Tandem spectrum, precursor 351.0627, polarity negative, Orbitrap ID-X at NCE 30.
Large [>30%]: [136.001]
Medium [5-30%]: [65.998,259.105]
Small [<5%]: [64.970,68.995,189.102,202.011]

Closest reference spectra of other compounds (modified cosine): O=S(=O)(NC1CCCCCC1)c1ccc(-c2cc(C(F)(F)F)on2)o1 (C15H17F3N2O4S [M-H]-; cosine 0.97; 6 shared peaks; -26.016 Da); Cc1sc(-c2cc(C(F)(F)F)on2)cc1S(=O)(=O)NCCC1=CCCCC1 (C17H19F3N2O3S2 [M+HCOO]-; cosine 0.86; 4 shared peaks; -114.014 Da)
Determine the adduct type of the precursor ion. [M-H]-
Identify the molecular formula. C13H15F3N2O4S
RDBE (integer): 6
Library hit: N-(3-METHYLBUTYL)-5-[5-(TRIFLUOROMETHYL)-1,2-OXAZOL-3-YL]FURAN-2-SULFONAMIDE
Molecular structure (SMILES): CC(C)CCNS(=O)(=O)c1ccc(-c2cc(C(F)(F)F)on2)o1
